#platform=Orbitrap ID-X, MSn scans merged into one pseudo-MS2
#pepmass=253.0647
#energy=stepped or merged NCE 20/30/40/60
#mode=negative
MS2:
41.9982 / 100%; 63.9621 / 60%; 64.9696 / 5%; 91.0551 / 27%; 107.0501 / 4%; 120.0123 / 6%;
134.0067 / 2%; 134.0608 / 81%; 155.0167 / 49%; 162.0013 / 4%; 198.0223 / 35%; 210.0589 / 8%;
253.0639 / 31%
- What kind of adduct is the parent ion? [M-H]-
- Candidate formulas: C11H14N2O3S (-2.1 ppm), C11H11F5O (-4.1 ppm), C12H15O4P (+4.6 ppm); 14 CHNOPSFCl formulas within 5 ppm
- Molecular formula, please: C11H14N2O3S
- Assign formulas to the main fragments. 210.0589 C10H12NO2S-; 198.0223 C8H8NO3S-; 155.0167 C7H7O2S-; 134.0608 C8H8NO-; 120.0123 C3H6NO2S-; 91.0551 C7H7-; 63.9621 O2S-; 41.9982 CNO-
- Parent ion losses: CHNO (isocyanic acid) to 210.0589
- Signature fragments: 41.9982 = cyanate
- Compute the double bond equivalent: 6
- Elucidated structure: Cc1ccc(S(=O)(=O)NC2CC2)cc1C(N)=O
